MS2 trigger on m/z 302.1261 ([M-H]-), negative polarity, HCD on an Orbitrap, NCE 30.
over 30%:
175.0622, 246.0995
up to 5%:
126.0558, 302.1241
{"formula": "C14H17N5O3", "fragments": "246.0995 C11H12N5O2-; 175.0622 C8H7N4O-; 126.0558 C6H8NO2-", "smiles": "c1cc(NC(=O)C(C)NC(=O)CC)cc(-c2n[nH]c(=O)[nH]2)c1", "name": "N-[3-(5-oxo-4,5-dihydro-1H-1,2,4-triazol-3-yl)phenyl]-2-propanamidopropanamide"}
